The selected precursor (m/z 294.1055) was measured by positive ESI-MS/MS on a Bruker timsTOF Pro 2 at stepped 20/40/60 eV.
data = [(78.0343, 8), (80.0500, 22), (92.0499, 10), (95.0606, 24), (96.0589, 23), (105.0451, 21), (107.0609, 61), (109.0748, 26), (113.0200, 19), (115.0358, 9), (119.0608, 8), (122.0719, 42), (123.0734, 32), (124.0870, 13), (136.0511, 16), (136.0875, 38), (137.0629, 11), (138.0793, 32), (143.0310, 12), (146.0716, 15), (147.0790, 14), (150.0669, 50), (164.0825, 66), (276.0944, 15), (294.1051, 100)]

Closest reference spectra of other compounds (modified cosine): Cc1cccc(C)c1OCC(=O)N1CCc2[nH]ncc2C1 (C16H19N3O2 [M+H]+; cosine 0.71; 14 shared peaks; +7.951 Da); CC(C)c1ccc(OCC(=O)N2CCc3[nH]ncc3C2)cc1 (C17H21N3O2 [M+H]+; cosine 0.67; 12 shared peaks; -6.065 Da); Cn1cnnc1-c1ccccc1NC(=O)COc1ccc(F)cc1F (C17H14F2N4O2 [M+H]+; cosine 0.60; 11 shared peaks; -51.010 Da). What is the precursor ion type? [M+H]+. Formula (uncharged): C14H13F2N3O2. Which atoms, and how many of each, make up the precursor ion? C14H14F2N3O2+. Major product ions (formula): 113.0200 C6H3F2+, 109.0748 C6H9N2+, 107.0609 C6H7N2+, 105.0451 C6H5N2+, 95.0606 C5H7N2+. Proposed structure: O=C(COc1ccc(F)c(F)c1)Nc1n[nH]cc1C1CC1. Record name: N-(4-cyclopropyl-1H-pyrazol-3-yl)-2-(3,4-difluorophenoxy)acetamide.
